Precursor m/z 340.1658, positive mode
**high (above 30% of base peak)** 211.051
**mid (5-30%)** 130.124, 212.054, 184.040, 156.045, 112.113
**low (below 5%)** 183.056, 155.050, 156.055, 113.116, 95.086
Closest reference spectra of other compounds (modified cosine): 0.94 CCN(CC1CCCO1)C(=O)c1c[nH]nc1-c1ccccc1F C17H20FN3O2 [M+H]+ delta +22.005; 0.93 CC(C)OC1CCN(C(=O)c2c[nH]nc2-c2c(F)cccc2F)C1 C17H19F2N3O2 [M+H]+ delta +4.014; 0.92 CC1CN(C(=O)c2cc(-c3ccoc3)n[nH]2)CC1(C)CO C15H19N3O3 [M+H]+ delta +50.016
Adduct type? [M+H]+
Anyone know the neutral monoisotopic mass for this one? 339.1583
Possible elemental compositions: C11H23ClFN7O2 (-0.2 ppm), C19H21N3O3 (+0.7 ppm), C16H25N3O3S (-9.3 ppm), C15H25N5S2 (+10.0 ppm); 46 CHNOPSFCl formulas within 10 ppm
What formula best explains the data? C19H21N3O3
Product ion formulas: 211.051 C12H7N2O2+, 183.056 C11H7N2O+, 130.124 C7H16NO+, 112.113 C7H14N+
Rings/DBs: 11
Q: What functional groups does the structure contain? amide; alcohol; benzene ring; furan; pyrazole
SMILES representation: O=C(c1c[nH]nc1-c1cc2ccccc2o1)N1CCCCC(CO)C1
Instrument: Bruker timsTOF Pro 2
Energy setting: 40 eV
CCS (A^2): 180.5
